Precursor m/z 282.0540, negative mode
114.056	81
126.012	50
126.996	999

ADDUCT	[M-H]-
NEUTRAL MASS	283.0611
FORMULA	C13H14ClNO4
FRAGMENTS	126.996 C6H4ClO-; 114.056 C5H8NO2-
RDBE	7
SMILES	O=C(O)C1CCN(C(=O)COc2ccccc2Cl)C1
NAME	1-[2-(2-chlorophenoxy)acetyl]pyrrolidine-3-carboxylic acid
INSTRUMENT	Bruker timsTOF Pro 2
COLLISION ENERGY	40 eV
CCS	165.2
